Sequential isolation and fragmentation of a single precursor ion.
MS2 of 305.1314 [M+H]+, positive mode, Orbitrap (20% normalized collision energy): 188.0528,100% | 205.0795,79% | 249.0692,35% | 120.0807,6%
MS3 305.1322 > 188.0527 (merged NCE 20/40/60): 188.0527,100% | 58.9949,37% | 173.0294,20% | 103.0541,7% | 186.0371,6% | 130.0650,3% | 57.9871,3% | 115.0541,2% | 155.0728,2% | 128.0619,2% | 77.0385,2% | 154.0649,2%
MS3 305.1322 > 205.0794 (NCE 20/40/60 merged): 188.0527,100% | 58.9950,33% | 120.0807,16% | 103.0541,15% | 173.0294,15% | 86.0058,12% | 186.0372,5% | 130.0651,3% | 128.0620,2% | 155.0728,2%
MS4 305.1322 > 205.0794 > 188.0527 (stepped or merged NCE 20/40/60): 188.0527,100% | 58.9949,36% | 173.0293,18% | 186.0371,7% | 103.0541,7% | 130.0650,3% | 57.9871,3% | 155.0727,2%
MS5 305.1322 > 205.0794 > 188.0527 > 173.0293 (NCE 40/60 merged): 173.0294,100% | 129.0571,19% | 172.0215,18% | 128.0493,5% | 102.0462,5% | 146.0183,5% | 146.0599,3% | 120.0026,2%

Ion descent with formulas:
C16H21N2O2S+ -(C5H11NO2)-> C11H10NS+
C16H21N2O2S+ -(C5H8O2)-> C11H13N2S+ -(H3N)-> C11H10NS+ -(CH3)-> C10H7NS+
formula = C16H20N2O2S
smiles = CC(C)(C)OC(=O)NC(Cc1ccccc1)c1nccs1
